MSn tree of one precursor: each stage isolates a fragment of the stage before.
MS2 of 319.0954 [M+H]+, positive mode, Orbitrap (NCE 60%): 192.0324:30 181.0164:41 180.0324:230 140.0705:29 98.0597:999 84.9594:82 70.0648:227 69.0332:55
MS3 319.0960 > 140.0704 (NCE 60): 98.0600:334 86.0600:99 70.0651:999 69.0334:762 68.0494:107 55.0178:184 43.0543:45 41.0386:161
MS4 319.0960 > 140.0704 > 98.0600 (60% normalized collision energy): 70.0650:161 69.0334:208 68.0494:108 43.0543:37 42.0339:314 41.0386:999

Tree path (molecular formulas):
C15H16ClN4O2+ -(C8H6ClN3)-> C7H10NO2+ -(C2H2O)-> C5H8NO+
- Best-fit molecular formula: C15H15ClN4O2
- SMILES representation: O=C1CCCN1CCC(=O)Nc1ccc2cc(Cl)cnc2n1
